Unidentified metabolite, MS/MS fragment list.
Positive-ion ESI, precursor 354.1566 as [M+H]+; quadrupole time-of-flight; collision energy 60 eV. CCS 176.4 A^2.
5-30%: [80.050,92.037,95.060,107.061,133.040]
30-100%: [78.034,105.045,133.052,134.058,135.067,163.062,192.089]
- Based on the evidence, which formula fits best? C18H19N5O3
- What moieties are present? amide, benzene ring, pyridine
- Translate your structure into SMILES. CN(C(=O)c1cnc2c(c1)nnn2C)C(C)(C)c1ccc2c(c1)OCO2
